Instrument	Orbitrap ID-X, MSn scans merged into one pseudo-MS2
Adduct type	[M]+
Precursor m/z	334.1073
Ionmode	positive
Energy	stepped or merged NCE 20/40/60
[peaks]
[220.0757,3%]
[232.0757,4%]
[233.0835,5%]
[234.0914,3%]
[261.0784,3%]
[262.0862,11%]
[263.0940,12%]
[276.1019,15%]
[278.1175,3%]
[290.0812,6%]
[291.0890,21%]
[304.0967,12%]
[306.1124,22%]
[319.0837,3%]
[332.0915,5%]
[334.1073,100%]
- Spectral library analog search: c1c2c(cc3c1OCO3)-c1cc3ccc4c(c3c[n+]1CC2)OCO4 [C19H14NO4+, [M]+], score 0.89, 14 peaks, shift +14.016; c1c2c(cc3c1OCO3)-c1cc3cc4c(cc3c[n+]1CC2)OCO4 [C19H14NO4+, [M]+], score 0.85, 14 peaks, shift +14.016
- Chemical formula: C20H16NO4+
- Determine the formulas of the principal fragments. 306.1124 C19H16NO3+; 304.0967 C19H14NO3+; 291.0890 C18H13NO3+; 290.0812 C18H12NO3+; 276.1019 C18H14NO2+; 263.0940 C17H13NO2+; 262.0862 C17H12NO2+; 233.0835 C16H11NO+
- Compound: Corysamine
- Putative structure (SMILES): Cc1c2[n+](cc3c4c(ccc13)OCO4)CCc1cc3c(cc1-2)OCO3
- Has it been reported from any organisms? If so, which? Stylophorum lasiocarpum, Stylophorum diphyllum, among others
